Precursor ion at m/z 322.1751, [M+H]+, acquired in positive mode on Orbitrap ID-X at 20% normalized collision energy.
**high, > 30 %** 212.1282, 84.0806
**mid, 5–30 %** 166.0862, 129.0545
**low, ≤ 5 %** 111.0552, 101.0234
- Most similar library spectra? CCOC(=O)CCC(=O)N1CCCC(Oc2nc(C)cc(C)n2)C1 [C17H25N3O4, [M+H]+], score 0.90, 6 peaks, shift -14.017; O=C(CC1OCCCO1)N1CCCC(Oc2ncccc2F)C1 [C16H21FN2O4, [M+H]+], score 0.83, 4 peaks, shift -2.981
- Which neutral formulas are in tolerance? C14H25F2N3OS (-2.5 ppm), C15H26F2NO2P (+2.8 ppm), C16H23N3O4 (-3.2 ppm); 12 CHNOPSFCl formulas within 5 ppm
- Predicted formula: C16H23N3O4
- Fingerprint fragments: 84.0806 = tetrahydropyridinium (piperidine type)
- Write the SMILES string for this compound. CCOC(=O)CCC(=O)N1CCCC(Oc2ccnc(C)n2)C1
